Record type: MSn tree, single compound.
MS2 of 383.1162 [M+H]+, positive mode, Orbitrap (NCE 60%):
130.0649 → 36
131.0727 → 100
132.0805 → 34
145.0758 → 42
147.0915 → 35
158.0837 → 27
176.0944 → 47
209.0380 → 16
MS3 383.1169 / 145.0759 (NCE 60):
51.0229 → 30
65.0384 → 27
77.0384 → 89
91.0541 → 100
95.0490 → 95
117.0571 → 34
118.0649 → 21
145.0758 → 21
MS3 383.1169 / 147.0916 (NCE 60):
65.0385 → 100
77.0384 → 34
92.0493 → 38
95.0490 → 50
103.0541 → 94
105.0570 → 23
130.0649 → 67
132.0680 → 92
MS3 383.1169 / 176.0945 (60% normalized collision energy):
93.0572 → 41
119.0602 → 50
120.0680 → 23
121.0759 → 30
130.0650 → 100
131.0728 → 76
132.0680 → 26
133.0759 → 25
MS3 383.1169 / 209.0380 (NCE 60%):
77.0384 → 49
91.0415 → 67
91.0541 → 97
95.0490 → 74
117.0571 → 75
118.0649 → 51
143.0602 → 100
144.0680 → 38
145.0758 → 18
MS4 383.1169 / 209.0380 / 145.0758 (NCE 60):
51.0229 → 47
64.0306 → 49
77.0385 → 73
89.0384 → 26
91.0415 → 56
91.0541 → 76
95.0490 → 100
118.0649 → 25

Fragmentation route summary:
C19H19N4O3S+, minus C10H10N2O3S gives C9H9N2+
C19H19N4O3S+, minus C10H8N2O3S gives C9H11N2+
C19H19N4O3S+, minus C9H7N2O2S gives C10H12N2O+
C19H19N4O3S+, minus C10H10N2O gives C9H9N2O2S+, minus O2S gives C9H9N2+
Chemical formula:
C19H18N4O3S
Proposed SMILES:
O=C1CCCc2cc(NS(=O)(=O)c3cnn(-c4ccccc4)c3)ccc2N1
